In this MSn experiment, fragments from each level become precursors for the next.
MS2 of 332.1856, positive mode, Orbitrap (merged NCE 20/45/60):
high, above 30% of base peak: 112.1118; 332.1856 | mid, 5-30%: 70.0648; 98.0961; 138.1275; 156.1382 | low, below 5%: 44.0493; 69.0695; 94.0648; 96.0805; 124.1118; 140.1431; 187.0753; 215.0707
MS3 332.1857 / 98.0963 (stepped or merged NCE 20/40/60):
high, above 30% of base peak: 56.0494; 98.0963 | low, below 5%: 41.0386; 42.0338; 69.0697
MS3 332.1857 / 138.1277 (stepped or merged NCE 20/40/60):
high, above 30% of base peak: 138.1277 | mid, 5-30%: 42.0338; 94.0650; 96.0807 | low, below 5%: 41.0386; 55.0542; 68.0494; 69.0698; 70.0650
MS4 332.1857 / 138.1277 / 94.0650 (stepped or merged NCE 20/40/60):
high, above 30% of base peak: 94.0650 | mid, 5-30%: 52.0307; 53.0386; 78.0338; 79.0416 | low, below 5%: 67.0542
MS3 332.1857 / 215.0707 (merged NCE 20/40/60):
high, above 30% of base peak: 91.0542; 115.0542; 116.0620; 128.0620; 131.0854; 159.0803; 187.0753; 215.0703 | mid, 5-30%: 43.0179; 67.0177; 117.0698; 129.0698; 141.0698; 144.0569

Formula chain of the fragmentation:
C19H26NO4+, minus C13H14O4 gives C6H12N+
C19H26NO4+, minus C10H10O4 gives C9H16N+, minus C3H8 gives C6H8N+
C19H26NO4+, minus C6H15NO gives C13H11O3+
Q: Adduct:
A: [M+H]+
Q: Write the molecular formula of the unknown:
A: C19H25NO4
Q: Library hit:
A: 7-[2-hydroxy-3-(4-methyl-1-piperidinyl)propoxy]-4-methyl-2H-chromen-2-one
Q: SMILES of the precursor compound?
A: Cc1cc(=O)oc2cc(OCC(O)CN3CCC(C)CC3)ccc12
